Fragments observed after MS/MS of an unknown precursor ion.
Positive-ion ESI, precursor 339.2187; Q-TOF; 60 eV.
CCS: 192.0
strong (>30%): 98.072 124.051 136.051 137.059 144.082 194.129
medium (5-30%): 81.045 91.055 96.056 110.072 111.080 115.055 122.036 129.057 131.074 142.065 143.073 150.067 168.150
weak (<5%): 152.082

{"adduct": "[M+H]+", "formula": "C20H26N4O", "smiles": "n1c(CCC(C)C)cc(NC(=O)Cc2c[nH]c3cc(C)ccc23)n1C"}
